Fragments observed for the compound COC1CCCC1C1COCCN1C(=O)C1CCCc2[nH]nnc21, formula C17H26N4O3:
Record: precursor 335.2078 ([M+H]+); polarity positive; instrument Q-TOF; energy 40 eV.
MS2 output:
94.066=100[C6H8N+] 122.063=87 121.077=45 86.061=34[C4H8NO+] 193.110=30[C9H13N4O+] 165.103=25 150.067=22[C7H8N3O+] 154.124=21[C9H16NO+] 235.120=15[C11H15N4O2+] 84.045=11[C4H6NO+] 137.072=11 112.040=11[C5H6NO2+] 135.092=8 93.071=8[C7H9+] 148.077=8[C9H10NO+] 179.119=7 120.083=7[C8H10N+] 177.103=7 96.082=7[C6H10N+] 81.034=5[C5H5O+]
